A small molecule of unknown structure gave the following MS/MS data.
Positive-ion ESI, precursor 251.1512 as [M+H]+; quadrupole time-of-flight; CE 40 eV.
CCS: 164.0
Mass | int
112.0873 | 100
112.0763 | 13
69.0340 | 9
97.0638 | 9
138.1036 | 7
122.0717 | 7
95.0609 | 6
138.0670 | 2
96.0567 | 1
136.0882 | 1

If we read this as [M+H]+, the neutral should be 251.1512 - 1.0073 = 250.1439 Da.
Only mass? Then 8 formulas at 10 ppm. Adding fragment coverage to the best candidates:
C9H19FN4O3 -0.8 ppm, 92%
C10H23N2O3P -2.8 ppm, 96%
C12H18N4O2 +3.8 ppm, 100%
Going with C12H18N4O2 here - most fragments fit it, +3.8 ppm off, RDBE 6.
Peak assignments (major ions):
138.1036 C7H12N3+, loss of C5H7NO2
122.0717 C6H8N3+, loss of C6H11NO2
112.0873 C5H10N3+, loss of C7H9NO2
112.0763 C6H10NO+, loss of C6H9N3O
97.0638 C6H9O+, loss of C6H10N4O
95.0609 C5H7N2+, loss of C7H12N2O2
69.0340 C4H5O+, loss of C8H14N4O
Structural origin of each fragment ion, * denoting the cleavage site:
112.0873 *Nc1cc(C)n(C)n1
112.0763 *C1CC(C)CC(=O)N1
95.0609 *c1cc(C)n(C)n1
69.0340 *C(=O)CC(*)C
The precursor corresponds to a C12H18N4O2 species with structure N1C(=O)CC(C)CC1C(=O)Nc1cc(C)n(C)n1.
